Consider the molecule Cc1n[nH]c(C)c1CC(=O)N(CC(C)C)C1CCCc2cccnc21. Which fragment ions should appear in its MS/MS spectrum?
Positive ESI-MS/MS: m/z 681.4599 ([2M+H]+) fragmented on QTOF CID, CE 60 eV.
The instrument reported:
30-100%	132.081
5-30%	210.161, 137.072, 109.077, 205.170
0-5%	117.059, 341.231
CCS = 256.4
